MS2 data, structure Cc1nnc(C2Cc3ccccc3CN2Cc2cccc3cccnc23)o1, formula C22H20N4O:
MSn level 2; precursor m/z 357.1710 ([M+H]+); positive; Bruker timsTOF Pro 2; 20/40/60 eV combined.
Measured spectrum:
intense (>30%) at m/z 273.1404 [C19H17N2+]	142.0661 [C10H8N+].
moderate (5-30%) at m/z 130.0658 [C9H8N+]	144.0818 [C10H10N+].
faint (<5%) at m/z 256.1133 [C19H14N+]	115.0550 [C9H7+]	141.0580 [C10H7N+]	357.1715 [C22H21N4O+].
Ion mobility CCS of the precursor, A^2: 181.6
